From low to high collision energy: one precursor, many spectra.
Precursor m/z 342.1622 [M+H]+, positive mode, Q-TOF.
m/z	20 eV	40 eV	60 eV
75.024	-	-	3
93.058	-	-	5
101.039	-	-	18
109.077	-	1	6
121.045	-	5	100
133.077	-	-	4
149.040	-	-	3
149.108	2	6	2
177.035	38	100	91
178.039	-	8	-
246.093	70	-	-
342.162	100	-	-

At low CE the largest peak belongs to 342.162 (C19H21FN3O2+); by high CE, 121.045 (C8H6F+) is largest.
What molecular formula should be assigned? C19H20FN3O2. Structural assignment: Cc1n[nH]c(C)c1C1CCCN1C(=O)c1cc2c(C)ccc(F)c2o1.
